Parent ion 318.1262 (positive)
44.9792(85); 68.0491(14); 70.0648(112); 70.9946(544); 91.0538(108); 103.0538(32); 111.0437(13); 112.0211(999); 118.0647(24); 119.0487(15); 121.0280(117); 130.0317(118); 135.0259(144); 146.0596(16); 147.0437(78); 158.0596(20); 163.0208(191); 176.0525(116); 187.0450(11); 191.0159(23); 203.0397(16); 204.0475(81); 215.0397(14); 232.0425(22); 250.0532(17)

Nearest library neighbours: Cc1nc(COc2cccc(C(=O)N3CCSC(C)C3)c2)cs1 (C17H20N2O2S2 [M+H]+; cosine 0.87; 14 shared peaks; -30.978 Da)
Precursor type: [M+H]+
Formulas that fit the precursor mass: C13H23ClF3NS (-0.8 ppm), C14H21FNO4P (-0.9 ppm), C16H19N3O2S (-2.8 ppm), C14H13F2N7 (-3.6 ppm), C14H18F3N3S (+5.0 ppm); 26 CHNOPSFCl formulas within 5 ppm
Write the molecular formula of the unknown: C16H19N3O2S
Which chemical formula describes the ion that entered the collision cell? C16H20N3O2S+
Fragment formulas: 204.0475 C11H10NOS+; 176.0525 C10H10NS+; 147.0437 C9H7O2+; 130.0317 C5H8NOS+; 121.0280 C7H5O2+; 112.0211 C5H6NS+; 91.0538 C7H7+; 70.0648 C4H8N+
Give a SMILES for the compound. Cc1nc(COc2cccc(C(=O)NC3CCNC3)c2)cs1
Instrument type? Orbitrap ID-X
CE: NCE 60%
